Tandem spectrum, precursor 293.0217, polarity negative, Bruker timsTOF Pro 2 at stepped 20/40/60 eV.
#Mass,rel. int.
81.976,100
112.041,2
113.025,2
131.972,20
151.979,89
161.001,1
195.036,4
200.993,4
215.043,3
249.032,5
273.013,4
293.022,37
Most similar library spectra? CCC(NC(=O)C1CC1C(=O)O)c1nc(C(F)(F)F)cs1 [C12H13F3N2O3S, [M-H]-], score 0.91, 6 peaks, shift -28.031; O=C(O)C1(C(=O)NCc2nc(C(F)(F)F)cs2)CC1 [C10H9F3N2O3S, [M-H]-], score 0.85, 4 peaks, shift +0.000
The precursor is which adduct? [M-H]-
Top-ranked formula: C10H9F3N2O3S
Which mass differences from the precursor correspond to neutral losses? CO2 (carbon dioxide) to 249.032
Chemical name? 2-({[4-(trifluoromethyl)-1,3-thiazol-2-yl]methyl}carbamoyl)cyclopropane-1-carboxylic acid
Predicted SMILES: s1cc(C(F)(F)F)nc1CNC(=O)C1CC1C(=O)O
